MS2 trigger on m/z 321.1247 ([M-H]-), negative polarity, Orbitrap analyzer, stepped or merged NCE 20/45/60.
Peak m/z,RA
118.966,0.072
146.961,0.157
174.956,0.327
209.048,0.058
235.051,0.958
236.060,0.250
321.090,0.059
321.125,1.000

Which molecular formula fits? C19H18N2O3
Major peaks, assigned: 236.060 C14H8N2O2-, 235.051 C14H7N2O2-, 209.048 C13H7NO2-
Q: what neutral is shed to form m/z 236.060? C5H9O
Give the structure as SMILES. N#Cc1ccccc1NC(=O)c1ccc(OCC2CCCO2)cc1
